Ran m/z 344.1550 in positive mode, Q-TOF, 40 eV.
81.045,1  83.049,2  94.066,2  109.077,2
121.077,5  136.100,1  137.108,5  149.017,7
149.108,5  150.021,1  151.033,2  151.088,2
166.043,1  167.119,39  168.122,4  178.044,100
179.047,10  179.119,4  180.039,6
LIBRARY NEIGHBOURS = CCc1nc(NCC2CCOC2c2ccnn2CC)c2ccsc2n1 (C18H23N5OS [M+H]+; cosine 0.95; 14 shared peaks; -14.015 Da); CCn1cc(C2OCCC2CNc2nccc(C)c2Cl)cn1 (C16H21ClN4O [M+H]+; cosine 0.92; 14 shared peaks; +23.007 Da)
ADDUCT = [M+H]+
NEUTRAL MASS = 343.1467
FORMULA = C17H21N5OS
GROUPS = thiophene; pyrazole; pyrimidine
SMILES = CCn1nccc1C1OCCC1CNc1ncnc2sc(C)cc12
